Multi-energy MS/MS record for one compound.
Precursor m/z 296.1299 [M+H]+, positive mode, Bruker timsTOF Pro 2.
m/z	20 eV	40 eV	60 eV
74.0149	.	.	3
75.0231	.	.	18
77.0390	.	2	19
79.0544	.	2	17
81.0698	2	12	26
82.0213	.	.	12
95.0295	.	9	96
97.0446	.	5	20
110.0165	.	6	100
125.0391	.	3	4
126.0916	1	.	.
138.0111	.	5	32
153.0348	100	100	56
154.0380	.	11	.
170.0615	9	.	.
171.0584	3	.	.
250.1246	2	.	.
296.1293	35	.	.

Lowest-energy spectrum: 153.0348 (C8H6FO2+) on top. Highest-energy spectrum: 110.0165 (C6H3FO+) on top.
formula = C15H18FNO4
smiles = COc1ccc(F)cc1C(=O)NC1CCC(C(=O)O)CC1
